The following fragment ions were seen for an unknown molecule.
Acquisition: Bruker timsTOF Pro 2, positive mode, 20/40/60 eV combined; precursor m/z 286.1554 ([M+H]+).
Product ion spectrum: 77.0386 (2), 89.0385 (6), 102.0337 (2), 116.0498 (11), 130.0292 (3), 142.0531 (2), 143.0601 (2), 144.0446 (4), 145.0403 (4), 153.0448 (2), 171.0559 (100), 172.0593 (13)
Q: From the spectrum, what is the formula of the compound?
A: C16H19N3O2
Q: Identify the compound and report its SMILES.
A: O=C(NCCC1CCCO1)c1ccccc1-n1cccn1
